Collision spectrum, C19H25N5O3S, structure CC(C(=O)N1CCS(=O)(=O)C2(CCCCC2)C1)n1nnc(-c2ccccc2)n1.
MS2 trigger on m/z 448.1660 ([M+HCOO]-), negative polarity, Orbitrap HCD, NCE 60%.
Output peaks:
145.0514 = 14; 117.0453 = 6; 44.9977 = 100
